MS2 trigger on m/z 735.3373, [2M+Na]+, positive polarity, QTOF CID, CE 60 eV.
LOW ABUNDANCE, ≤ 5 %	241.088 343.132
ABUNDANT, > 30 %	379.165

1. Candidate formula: C20H24N2O4
2. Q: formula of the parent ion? C40H48N4NaO8+
3. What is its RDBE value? 10
4. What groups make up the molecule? amide; methoxy; benzene ring; piperazine; furan
5. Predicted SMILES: COc1cccc(CC(=O)N2CCN(C(=O)c3oc(C)cc3C)CC2)c1
